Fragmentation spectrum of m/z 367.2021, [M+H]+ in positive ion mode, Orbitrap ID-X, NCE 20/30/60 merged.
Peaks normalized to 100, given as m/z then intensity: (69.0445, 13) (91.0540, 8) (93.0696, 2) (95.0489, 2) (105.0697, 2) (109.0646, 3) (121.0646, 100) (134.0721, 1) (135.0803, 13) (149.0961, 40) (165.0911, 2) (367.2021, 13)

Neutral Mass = 366.1943
Precursor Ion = C22H27N2O3+
Fragments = 149.0961 C10H13O+; 135.0803 C9H11O+; 121.0646 C8H9O+; 91.0540 C7H7+; 69.0445 C3H5N2+
Diagnostic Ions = 121.0646 = methoxybenzyl; 91.0540 = benzyl/tropylium
Formula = C22H26N2O3
Rdbe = 11
Class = Benzene and substituted derivatives / Benzylethers
Groups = methoxy; benzene ring; imidazole
Smiles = COc1ccc(CCCOC(Cn2ccnc2)c2ccc(OC)cc2)cc1
